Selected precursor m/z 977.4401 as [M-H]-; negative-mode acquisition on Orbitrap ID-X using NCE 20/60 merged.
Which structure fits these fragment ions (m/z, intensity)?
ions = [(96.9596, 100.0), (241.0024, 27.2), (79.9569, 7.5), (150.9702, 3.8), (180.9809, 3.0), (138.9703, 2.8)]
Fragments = 241.0024 C6H9O8S-, 150.9702 C3H3O5S-, 96.9596 HO4S-, 79.9569 O3S-
Formula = C46H74O20S
Np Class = Terpenoids > Triterpenoids > Dammarane and Protostane triterpenoids
Groups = alcohol; sulfate ester; glycoside; steroid-type tetracycle
Smiles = C12CCC3C4(C)CCC(OC5OCC(O)C(OC6OC(COS(=O)(=O)O)C(O)C(O)C6O)C5OC5OC(CO)C(O)C5O)C(C)(C)C4CCC3(C)C13COC1(C3)OCC(C=C(C)C)C(C)(O)C21
Name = Bacopaside I
